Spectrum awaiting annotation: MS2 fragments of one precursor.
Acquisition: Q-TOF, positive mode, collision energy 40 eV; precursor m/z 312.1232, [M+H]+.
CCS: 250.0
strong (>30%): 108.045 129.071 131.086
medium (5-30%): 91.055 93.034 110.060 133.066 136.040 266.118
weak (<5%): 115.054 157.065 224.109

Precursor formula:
C18H18NO4+
Identify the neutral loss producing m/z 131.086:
C8H7NO4
Which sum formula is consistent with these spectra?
C18H17NO4
Suggested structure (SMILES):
O=C(CC1(C(=O)O)Cc2ccccc2C1)Nc1ccc(O)cc1
Identify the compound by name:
2-{[(4-hydroxyphenyl)carbamoyl]methyl}-2,3-dihydro-1H-indene-2-carboxylic acid
